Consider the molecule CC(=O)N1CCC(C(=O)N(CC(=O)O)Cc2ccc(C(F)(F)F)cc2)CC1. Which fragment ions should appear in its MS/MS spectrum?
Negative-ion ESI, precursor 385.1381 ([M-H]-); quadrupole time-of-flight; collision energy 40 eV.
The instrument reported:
mz,RA
126.092,27
145.027,8
159.043,100
168.063,15
168.103,15
170.022,3
186.054,3
194.042,7
199.025,3
214.049,17
232.059,17
252.100,5
281.127,3
301.134,2
326.125,23
CCS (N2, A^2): 194.6
